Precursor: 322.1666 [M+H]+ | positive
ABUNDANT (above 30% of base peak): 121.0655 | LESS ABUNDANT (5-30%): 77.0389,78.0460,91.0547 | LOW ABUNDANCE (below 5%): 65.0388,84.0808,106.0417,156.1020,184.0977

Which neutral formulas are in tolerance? C12H24ClF4N3 (-0.5 ppm), C10H20F5N5O (+1.6 ppm), C17H23NO5 (+5.3 ppm), C15H23N5OS (-9.4 ppm); 27 CHNOPSFCl formulas within 10 ppm. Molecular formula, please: C17H23NO5. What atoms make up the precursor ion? C17H24NO5+. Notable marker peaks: 91.0547 = benzyl/tropylium, 84.0808 = tetrahydropyridinium (piperidine type), 77.0389 = phenyl. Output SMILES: COc1cccc(COC(C)C(=O)N2CCCCC2C(=O)O)c1. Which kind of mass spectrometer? Bruker timsTOF Pro 2. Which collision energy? 20/40/60 eV combined. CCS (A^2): 168.4.
